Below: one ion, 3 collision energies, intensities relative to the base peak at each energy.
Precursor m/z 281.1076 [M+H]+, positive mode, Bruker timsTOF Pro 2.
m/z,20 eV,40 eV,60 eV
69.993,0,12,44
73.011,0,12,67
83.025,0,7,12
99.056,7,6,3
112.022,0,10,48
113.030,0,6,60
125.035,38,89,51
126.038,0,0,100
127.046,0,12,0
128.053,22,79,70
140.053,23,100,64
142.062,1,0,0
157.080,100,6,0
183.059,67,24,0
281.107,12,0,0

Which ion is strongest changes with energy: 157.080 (C7H13N2S+) at the low end, 126.038 (C6H8NS+) at the high end.
FRAGMENTS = 183.059 C8H11N2OS+, 157.080 C7H13N2S+, 140.053 C7H10NS+, 128.053 C6H10NS+, 127.046 C6H9NS+, 126.038 C6H8NS+, 125.035 C5H5N2O2+, 113.030 C5H7NS+
FORMULA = C12H16N4O2S
SMILES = o1nc(NC(=O)NCC(C)c2ncc(C)s2)cc1C
